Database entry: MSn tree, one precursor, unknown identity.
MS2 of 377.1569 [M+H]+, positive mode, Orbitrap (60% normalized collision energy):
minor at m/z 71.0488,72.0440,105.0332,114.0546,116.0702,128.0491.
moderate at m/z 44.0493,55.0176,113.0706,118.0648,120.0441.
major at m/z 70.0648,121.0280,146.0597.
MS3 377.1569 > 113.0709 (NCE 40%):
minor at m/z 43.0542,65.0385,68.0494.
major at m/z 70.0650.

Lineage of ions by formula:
C16H21N6O5+ -(C11H12N4O4)-> C5H9N2O+
FORMULA: C16H20N6O5
SMILES: CC(C(=O)NC(CCCNC(N)=O)C(=O)O)n1nnc2ccccc2c1=O
